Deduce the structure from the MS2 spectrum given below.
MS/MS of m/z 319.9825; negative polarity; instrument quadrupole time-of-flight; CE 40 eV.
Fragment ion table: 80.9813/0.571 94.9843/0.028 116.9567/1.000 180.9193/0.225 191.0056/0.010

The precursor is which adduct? [M-H]-. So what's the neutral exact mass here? 320.9896. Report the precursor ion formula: C11H11ClNO4S2-. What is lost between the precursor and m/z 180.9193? C7H9NO2. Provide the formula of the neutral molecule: C11H12ClNO4S2. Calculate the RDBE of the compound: 6. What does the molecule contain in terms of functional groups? methoxy, sulfonamide, furan, thiophene, aryl chloride. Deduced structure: COCC(NS(=O)(=O)c1ccc(Cl)s1)c1ccco1.
